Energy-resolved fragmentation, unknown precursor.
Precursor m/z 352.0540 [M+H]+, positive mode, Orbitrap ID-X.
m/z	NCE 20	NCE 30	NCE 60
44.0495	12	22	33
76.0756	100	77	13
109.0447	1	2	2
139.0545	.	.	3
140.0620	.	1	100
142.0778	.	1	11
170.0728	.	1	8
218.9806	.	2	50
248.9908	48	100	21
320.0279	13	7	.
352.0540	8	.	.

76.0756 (C3H10NO+) rules the low-energy spectrum, and 140.0620 (C11H8+) rules the high-energy one.
- Interpreted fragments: 320.0279 C15H15BrNO2+; 248.9908 C12H10BrO+; 218.9806 C11H8Br+; 142.0778 C11H10+; 140.0620 C11H8+; 76.0756 C3H10NO+; 44.0495 C2H6N+
- Which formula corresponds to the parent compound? C16H18BrNO3
- Is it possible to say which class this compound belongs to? Naphthalenes
- Enter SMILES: COCCNC(=O)Cc1c(OC)ccc2cc(Br)ccc12
